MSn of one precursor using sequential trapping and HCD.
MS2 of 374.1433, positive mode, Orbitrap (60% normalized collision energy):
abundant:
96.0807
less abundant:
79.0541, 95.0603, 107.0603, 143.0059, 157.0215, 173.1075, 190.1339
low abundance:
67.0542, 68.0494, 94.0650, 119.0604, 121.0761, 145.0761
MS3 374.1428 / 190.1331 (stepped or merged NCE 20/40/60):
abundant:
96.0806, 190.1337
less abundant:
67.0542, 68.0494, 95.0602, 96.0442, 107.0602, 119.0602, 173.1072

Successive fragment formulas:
C20H22ClFN3O+, minus C9H6ClFO gives C11H16N3+
Q: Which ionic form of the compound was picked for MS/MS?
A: [M+H]+
Q: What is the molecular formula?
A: C20H21ClFN3O
Q: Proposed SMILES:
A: O=C(CCc1ccc(F)c(Cl)c1)N1CCC2CN(c3ccccn3)CC21
